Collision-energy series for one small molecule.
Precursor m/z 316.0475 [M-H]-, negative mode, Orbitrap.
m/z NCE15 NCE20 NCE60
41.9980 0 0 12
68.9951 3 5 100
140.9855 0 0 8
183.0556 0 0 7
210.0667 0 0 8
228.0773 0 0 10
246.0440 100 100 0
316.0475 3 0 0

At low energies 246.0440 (C12H9ClN3O-) dominates the spectrum; 68.9951 (CF3-) does so at high energies.
Question: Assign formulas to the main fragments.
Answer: 246.0440 C12H9ClN3O-, 68.9951 CF3-
Question: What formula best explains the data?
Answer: C13H11ClF3N3O
Question: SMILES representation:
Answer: c1ccccc1C(O)(CNc1ncc(Cl)cn1)C(F)(F)F
